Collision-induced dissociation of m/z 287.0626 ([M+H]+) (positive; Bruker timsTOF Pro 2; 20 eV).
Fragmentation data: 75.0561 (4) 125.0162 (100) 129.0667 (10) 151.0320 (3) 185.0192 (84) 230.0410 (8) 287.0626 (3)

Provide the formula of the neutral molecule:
C12H15ClN2O2S
Detected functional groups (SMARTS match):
amide, urea, thioether, benzene ring, aryl chloride
Propose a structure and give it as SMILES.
CNC(=O)NC(=O)C(C)SCc1ccccc1Cl
